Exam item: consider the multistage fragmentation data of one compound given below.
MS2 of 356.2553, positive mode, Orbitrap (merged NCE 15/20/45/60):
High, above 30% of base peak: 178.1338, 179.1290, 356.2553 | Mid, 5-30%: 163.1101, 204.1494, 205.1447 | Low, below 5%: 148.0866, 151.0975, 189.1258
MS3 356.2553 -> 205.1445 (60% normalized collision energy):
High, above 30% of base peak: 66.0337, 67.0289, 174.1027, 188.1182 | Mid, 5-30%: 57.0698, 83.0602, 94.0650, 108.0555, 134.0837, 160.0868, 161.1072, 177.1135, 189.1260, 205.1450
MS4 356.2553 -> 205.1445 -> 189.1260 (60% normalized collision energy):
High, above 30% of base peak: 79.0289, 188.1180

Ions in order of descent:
C19H30N7+ -(C8H13N3)-> C11H17N4+ -(H2N)-> C11H15N3+
{"adduct": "[M+H]+", "formula": "C19H29N7", "smiles": "CCNc1cc(C)nc(N2CCN(c3ccc(C(C)(C)C)nn3)CC2)n1"}
